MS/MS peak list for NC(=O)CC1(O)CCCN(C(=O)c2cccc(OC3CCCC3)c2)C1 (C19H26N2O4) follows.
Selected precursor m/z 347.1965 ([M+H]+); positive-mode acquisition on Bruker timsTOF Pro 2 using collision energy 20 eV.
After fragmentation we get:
Abundant (30-100%): 141.103 [C7H13N2O+] 189.092 [C12H13O2+] 312.159 [C19H22NO3+] 329.186 [C19H25N2O3+] 347.197 [C19H27N2O4+] | Less abundant (5-30%): 82.065 [C5H8N+] 96.081 [C6H10N+] 244.097 [C14H14NO3+] 261.124 [C14H17N2O3+] | Low abundance (0-5%): 121.029 [C7H5O2+] 124.076 [C7H10NO+] 279.133 [C14H19N2O4+]
